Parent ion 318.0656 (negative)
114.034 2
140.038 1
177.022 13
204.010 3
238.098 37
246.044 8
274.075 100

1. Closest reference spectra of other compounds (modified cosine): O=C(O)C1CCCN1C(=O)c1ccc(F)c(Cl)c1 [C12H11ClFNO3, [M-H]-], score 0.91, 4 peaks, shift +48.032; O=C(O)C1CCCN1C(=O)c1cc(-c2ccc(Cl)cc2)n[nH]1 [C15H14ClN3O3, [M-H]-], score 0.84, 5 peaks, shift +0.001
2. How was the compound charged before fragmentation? [M-H]-
3. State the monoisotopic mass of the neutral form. 319.0724
4. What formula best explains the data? C15H14ClN3O3
5. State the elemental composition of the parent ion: C15H13ClN3O3-
6. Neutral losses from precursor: CO2 (carbon dioxide) to 274.075
7. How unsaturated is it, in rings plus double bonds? 10
8. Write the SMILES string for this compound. O=C(O)C1CCCN1C(=O)c1cc(-c2ccccc2Cl)[nH]n1
9. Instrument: Bruker timsTOF Pro 2
10. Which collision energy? 40 eV
11. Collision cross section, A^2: 174.7
